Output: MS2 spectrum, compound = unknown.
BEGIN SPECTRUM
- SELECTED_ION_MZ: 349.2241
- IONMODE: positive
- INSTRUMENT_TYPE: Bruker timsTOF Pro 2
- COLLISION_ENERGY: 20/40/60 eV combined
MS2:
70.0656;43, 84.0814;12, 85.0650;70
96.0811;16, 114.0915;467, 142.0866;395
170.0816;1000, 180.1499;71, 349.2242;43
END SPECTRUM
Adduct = [M+H]+
Formula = C18H28N4O3
Smiles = CCn1nccc1C1CCN(C(=O)CN2CCCCC(O)C2=O)CC1
